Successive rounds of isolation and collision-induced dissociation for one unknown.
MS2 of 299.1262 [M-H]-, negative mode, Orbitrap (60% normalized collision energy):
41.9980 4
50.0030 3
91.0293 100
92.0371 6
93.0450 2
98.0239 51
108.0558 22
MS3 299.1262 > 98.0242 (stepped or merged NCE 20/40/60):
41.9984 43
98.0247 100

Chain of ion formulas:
C14H15N6O2- -(C10H11N5)-> C4H4NO2-
Q: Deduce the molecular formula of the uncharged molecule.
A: C14H16N6O2
Q: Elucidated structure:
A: O=C(CCC(=O)NN=Cc1ccc[nH]1)NN=Cc1ccc[nH]1
Q: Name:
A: N'1,N'4-bis(1H-pyrrol-2-ylmethylene)succinohydrazide
